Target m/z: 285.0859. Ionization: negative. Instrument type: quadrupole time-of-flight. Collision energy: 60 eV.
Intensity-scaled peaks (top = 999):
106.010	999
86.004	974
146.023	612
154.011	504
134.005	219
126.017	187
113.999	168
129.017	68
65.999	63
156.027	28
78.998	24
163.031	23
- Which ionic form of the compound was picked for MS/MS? [M-H]-
- Can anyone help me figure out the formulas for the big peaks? 154.011 C7H2F2NO-, 146.023 C6H3F3N-, 65.999 C3NO-
- How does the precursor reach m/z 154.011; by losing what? C6H10FNO
- Best-fit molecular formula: C13H13F3N2O2
- RDBE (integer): 7
- Report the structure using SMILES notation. CC1CC1C(=O)NCC(=O)Nc1ccc(F)c(F)c1F
